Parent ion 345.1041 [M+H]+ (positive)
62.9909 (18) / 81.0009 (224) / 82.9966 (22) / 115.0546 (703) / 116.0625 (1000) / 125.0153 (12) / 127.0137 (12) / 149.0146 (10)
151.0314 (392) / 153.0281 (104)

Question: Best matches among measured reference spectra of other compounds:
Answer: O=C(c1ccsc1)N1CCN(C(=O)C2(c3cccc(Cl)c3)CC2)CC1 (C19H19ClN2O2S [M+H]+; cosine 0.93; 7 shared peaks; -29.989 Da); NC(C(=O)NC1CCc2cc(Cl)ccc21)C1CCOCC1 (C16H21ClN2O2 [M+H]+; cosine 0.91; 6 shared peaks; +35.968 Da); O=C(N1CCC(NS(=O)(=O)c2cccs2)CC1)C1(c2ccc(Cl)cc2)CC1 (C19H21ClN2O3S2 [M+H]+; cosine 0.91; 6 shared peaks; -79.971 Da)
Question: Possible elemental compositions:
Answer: C15H21ClN2O3S (+2.0 ppm), C14H26Cl2O3S (-3.3 ppm), C12H21FO8S (+7.9 ppm); 97 CHNOPSFCl formulas within 10 ppm
Question: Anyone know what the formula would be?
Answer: C15H21ClN2O3S
Question: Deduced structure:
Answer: CC(CCS(C)(=O)=O)NC(=O)NC1CCc2cc(Cl)ccc21
Question: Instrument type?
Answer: Bruker timsTOF Pro 2
Question: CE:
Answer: 60 eV
Question: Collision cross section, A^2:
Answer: 175.9
